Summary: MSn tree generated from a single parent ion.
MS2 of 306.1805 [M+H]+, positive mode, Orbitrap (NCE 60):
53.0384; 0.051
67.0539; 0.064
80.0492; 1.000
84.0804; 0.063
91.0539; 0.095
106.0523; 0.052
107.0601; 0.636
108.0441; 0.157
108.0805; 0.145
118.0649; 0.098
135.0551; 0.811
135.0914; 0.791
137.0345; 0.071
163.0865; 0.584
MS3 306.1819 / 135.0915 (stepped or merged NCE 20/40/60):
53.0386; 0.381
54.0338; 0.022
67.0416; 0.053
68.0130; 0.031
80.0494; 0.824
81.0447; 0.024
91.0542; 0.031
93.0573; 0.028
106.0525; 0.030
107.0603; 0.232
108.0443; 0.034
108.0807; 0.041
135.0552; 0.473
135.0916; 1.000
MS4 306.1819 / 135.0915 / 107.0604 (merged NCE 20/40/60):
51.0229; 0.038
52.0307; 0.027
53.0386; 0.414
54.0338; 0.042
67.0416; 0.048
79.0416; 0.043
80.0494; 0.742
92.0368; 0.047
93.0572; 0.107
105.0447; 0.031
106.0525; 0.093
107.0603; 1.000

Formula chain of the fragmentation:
C16H24N3O3+, minus C8H13NO3 gives C8H11N2+, minus C2H4 gives C6H7N2+
formula: C16H23N3O3
smiles: CCn1cc(C(=O)N2CCCCC2CC(=O)O)c(C2CC2)n1
